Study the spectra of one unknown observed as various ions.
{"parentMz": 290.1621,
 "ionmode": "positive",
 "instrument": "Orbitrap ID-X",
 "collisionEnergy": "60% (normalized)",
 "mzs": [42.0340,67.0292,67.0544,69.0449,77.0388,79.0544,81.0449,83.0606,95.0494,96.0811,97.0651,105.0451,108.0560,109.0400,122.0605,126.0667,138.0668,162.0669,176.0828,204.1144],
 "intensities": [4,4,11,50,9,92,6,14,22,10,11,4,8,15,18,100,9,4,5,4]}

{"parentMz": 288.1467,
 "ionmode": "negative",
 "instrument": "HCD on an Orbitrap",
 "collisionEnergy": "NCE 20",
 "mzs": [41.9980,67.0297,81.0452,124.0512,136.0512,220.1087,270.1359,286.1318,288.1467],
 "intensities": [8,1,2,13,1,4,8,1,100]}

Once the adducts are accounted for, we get 289.1548 from 290.1621 as [M+H]+; 289.1540 from 288.1467 as [M-H]-.
formula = C14H19N5O2
fragments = from the [M-H]- precursor, 270.1359 C14H16N5O-; 220.1087 C11H14N3O2-; 124.0512 C5H6N3O-; 41.9980 CNO-
name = rac-2-{[(1R,2R)-2-hydroxy-4-[(1H-pyrazol-1-yl)methyl]cyclopentyl]amino}-6-methylpyrimidin-4-ol
smiles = Cc1cc(=O)[nH]c(NC2CC(Cn3cccn3)CC2O)n1
